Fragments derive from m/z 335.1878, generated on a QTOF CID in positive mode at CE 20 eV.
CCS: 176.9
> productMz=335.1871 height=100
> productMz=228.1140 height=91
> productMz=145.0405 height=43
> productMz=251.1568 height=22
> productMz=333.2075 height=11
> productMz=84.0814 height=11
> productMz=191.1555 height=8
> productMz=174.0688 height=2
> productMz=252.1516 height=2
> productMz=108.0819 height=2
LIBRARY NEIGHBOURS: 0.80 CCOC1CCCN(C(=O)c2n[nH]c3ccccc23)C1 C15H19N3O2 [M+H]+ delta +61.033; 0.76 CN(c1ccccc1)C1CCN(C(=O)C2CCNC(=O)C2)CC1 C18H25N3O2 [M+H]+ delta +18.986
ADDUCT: [M+H]+
FORMULA: C20H22N4O
FRAGMENTS: 228.1140 C13H14N3O+; 145.0405 C8H5N2O+; 84.0814 C5H10N+
DIAGNOSTIC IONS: 84.0814 = tetrahydropyridinium (piperidine type)
RDBE: 12
GROUPS: amide, aniline nitrogen, benzene ring, pyridine, piperidine
NAME: N-methyl-N-phenyl-1-{1H-pyrrolo[3,2-b]pyridine-3-carbonyl}piperidin-4-amine
SMILES: C1CC(N(C)c2ccccc2)CCN1C(=O)c1c[nH]c2cccnc12
